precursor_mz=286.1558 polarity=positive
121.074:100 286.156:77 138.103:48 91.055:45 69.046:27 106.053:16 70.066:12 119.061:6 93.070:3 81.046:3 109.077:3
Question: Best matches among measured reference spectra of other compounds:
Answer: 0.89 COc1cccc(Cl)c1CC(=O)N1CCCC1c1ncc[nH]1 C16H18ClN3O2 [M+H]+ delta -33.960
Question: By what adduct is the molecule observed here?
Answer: [M+H]+
Question: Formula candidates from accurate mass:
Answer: C16H19N3O2 (+2.8 ppm), C13H23ClF3N (+4.9 ppm), C12H25ClFNO3 (-7.6 ppm), C9H24FN5S2 (+9.8 ppm); 21 CHNOPSFCl formulas within 10 ppm
Question: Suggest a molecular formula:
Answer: C16H19N3O2
Question: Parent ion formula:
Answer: C16H20N3O2+
Question: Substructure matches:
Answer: amide; methoxy; benzene ring; pyrrolidine; imidazole
Question: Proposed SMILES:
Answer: N1(C(=O)Cc2ccccc2OC)CCCC1c1ncc[nH]1
Question: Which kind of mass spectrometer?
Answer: Bruker timsTOF Pro 2
Question: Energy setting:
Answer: 20/40/60 eV combined
Question: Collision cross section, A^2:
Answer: 164.7
